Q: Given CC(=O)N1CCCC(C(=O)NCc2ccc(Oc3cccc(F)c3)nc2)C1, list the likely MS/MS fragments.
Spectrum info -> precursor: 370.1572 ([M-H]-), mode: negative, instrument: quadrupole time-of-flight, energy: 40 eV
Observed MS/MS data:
**Strong (over 30%)** 111.0249, 328.1471
**Medium (5 to 30%)** 188.0521, 216.0827, 243.0567, 259.0881, 285.1411, 329.1443
**Weak (up to 5%)** 110.0417, 216.0917, 217.0746, 285.1360
Collision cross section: 197.0
